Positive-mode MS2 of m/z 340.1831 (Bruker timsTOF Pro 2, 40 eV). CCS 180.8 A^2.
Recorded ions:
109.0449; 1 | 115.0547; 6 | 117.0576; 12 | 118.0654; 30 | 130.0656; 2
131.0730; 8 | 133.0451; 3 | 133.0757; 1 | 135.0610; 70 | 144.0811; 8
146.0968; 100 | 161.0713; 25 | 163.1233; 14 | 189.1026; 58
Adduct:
[M+H]+
So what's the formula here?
C20H22FN3O
SMILES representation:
O=C(NCC1(c2ccccn2)CCC1)NC1CCc2cc(F)ccc21
